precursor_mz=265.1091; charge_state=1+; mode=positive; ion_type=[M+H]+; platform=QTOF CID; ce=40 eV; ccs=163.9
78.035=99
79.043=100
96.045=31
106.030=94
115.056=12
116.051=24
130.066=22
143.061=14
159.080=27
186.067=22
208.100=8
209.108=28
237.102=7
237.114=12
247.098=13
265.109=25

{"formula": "C15H12N4O", "groups": "amide; benzene ring; pyridine; pyrazole", "name": "N-[3-(1H-pyrazol-5-yl)phenyl]pyridine-4-carboxamide", "smiles": "O=C(Nc1cccc(-c2ccn[nH]2)c1)c1ccncc1"}
